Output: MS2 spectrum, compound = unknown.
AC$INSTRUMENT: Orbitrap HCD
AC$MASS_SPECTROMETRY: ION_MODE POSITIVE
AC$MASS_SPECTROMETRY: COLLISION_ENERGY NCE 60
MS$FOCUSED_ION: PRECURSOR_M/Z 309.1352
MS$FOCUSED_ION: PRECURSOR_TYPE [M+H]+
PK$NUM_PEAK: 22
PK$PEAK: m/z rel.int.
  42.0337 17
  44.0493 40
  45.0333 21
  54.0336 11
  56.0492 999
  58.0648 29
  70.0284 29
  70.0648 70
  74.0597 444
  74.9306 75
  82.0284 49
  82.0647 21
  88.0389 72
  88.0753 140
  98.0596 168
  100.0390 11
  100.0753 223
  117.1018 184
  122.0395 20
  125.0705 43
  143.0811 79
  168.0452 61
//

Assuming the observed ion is [M+H]+, M is 309.1352 - 1.0073 = 308.1279 Da.
Of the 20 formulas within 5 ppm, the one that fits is C14H17FN4O3 (-1.8 ppm, RDBE 8).
Taking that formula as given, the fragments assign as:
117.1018 C5H13N2O+, loss of C9H5FN2O2
100.0753 C5H10NO+, loss of C9H8FN3O2; methylene-morpholinium
98.0596 C5H8NO+, loss of C9H10FN3O2
74.0597 C3H8NO+, loss of C11H10FN3O2
56.0492 C3H6N+, loss of C11H12FN3O3
Substructure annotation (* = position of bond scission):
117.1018 *N1CCOC(CN)C1
98.0596 *CC1CN(*)CCO1
56.0492 *CC(*)CN
Our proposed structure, NCC1CN(C(=O)NCc2noc3ccc(F)cc23)CCO1, matches the formula C14H17FN4O3.
Be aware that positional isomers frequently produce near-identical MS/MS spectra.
